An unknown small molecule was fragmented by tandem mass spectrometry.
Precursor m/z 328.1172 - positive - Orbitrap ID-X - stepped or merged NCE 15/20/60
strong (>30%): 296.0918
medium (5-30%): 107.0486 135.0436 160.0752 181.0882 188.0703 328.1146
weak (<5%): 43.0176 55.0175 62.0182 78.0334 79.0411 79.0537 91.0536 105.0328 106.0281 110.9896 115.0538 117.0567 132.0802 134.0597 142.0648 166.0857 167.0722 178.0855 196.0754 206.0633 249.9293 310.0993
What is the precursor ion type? [M+H]+
Suggest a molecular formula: C18H17NO5
SMILES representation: COC(=O)c1ccc(C)c(NC(=O)C2COc3ccccc3O2)c1
Name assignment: methyl 3-[(2,3-dihydro-1,4-benzodioxin-2-ylcarbonyl)amino]-4-methylbenzoate
